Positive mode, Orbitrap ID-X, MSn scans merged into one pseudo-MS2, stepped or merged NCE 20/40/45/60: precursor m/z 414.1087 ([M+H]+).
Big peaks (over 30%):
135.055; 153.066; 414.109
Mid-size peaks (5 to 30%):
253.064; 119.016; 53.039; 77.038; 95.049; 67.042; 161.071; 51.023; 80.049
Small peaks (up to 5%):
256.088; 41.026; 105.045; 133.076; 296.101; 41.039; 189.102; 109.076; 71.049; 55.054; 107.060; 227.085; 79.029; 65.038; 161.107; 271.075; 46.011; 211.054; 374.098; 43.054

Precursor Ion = C18H19F3N3O3S+
Fragments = 253.064 C11H13N2O3S+; 135.055 C7H7N2O+; 119.016 C4H7O2S+
Diagnostic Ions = 77.038 = phenyl
Formula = C18H18F3N3O3S
Smiles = O=C(Nc1ccccc1C(F)(F)F)c1c2c(nn1C1CCS(=O)(=O)C1)CCC2
